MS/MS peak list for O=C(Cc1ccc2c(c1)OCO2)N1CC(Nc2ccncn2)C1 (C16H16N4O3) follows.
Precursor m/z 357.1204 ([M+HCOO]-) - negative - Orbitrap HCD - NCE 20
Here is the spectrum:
41.9979 (21), 44.9976 (21), 81.0338 (2), 94.0403 (3), 107.0492 (3), 109.0286 (3), 135.0441 (15), 148.0504 (2), 149.0818 (6), 175.0610 (100), 311.1126 (97)
